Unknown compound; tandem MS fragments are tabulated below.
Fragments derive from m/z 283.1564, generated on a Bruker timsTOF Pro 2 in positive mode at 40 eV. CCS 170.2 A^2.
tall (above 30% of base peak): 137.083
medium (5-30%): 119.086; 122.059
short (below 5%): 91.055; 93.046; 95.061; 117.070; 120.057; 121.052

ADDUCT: [M+H]+
FORMULA: C16H18N4O
SMILES: Cc1ccc(CC(=O)Nc2c(C#N)c(C)nn2C)cc1C
